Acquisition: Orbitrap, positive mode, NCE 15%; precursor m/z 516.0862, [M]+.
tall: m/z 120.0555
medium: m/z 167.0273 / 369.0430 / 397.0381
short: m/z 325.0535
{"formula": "C19H18N9O5S2+", "fragments": "369.0430 C12H13N6O4S2+, 167.0273 C7H7N2OS+, 120.0555 C6H6N3+", "groups": "carboxylic acid; amide; lactam; thioether; imidazole", "smiles": "CON=C(C(=O)NC1C(=O)N2C(C(=O)O)=C(C[n+]3ccn4ncccc43)CSC12)c1nsc(N)n1", "name": "Cefozopran"}
